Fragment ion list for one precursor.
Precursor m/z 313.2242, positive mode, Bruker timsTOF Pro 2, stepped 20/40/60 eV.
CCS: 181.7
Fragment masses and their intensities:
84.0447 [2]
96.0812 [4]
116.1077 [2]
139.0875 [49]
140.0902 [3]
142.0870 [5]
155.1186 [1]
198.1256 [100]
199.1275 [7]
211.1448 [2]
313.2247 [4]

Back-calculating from [M+H]+, 313.2242 - 1.0073 yields a neutral mass of 312.2169 Da.
Got 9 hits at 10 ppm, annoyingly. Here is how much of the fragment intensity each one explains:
C12H29FN4O4 -1.2 ppm, 87%
C15H28N4O3 +2.5 ppm, 94%
C13H25FN8 -5.4 ppm, 60%
Looks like C15H28N4O3 is the answer: fragments fit, +2.5 ppm, RDBE 4.
Annotated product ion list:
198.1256 C9H16N3O2+, loss of C6H13NO
142.0870 C7H12NO2+, loss of C8H17N3O
139.0875 C7H11N2O+, loss of C8H18N2O2
96.0812 C6H10N+, loss of C9H19N3O3
Fragmentation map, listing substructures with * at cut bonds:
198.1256 *C(=O)NC1CCN(CC(=O)NC)CC1
142.0870 *C(=O)N1CC(C)OC(C)C1
96.0812 *CN1CCC(*)CC1
Solution: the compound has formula C15H28N4O3 and SMILES C(C(=O)NC)N1CCC(NC(=O)N2CC(C)OC(C)C2)CC1.
